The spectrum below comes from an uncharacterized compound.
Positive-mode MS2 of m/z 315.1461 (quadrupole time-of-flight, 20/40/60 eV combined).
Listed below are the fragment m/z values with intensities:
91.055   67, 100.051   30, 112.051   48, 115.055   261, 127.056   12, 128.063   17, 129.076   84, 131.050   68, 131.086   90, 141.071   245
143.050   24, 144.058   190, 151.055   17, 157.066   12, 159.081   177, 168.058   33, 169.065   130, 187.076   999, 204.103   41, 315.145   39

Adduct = [M+H]+
Formula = C16H18N4O3
Smiles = Nc1noc(CCNC(=O)C2CC23CCOc2ccccc23)n1
